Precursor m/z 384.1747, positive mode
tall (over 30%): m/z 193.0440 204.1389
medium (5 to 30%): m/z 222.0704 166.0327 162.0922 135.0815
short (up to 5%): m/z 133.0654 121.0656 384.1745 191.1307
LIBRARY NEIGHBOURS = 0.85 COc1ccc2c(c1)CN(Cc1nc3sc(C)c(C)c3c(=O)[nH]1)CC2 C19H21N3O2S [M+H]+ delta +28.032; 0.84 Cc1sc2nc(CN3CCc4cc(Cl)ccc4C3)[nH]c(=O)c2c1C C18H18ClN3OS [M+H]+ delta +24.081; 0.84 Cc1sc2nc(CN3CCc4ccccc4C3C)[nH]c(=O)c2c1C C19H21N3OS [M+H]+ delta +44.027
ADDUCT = [M+H]+
FORMULA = C21H25N3O2S
SMILES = CCCOc1ccc2c(c1)CCN(Cc1nc3sc(C)c(C)c3c(=O)[nH]1)C2
INSTRUMENT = Bruker timsTOF Pro 2
COLLISION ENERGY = 40 eV
CCS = 202.7
